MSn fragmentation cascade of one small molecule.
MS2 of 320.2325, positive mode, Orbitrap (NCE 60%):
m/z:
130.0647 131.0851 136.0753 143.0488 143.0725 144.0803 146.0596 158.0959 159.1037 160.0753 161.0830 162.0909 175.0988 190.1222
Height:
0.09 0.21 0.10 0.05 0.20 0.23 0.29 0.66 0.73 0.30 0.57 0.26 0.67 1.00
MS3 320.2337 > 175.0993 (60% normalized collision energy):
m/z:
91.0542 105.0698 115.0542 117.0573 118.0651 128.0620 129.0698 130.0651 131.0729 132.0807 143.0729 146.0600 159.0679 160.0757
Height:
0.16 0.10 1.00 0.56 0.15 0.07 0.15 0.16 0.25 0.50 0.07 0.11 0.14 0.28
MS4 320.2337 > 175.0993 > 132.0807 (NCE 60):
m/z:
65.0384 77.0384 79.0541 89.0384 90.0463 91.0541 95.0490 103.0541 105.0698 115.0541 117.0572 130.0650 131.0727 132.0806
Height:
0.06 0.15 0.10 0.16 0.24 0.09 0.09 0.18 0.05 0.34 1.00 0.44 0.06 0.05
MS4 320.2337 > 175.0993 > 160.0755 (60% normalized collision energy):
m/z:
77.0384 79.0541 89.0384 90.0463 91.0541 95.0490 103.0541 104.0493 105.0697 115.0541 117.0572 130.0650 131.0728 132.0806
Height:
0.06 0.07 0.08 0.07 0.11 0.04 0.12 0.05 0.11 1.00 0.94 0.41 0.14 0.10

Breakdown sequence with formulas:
C18H30N3O2+ -(C7H17N2O)-> C11H13NO+ -(C2H3O)-> C9H10N+
C18H30N3O2+ -(C7H17N2O)-> C11H13NO+ -(CH3)-> C10H10NO+
1. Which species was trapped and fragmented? [M+H]+
2. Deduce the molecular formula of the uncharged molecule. C18H29N3O2
3. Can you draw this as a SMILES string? COc1c(N)ccc2c1CCCC(N1CCN(CCO)CC1)C2
